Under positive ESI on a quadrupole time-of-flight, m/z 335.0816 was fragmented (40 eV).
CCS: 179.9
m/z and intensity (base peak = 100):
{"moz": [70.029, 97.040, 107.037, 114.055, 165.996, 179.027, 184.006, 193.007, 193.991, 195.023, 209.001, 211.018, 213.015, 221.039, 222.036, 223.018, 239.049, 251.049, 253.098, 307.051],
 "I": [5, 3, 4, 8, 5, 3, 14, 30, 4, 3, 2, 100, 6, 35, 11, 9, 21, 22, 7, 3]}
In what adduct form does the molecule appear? [M+H]+
Which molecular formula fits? C14H14N4O4S
In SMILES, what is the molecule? CCOC(=O)c1sc2ncn(Cc3nnc(C)o3)c(=O)c2c1C
